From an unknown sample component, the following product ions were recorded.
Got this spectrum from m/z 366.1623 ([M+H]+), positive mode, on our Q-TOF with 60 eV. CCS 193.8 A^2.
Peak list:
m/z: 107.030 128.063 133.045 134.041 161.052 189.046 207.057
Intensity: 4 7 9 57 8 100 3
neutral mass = 365.1540
precursor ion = C21H21FN3O2+
fragments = 189.046 C10H6FN2O+; 161.052 C9H6FN2+
formula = C21H20FN3O2
rdbe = 13
groups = amide; benzene ring; pyrazole; aryl fluoride
smiles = O=C(NCC1CCOC1c1ccccc1)c1cc(-c2ccc(F)cc2)[nH]n1
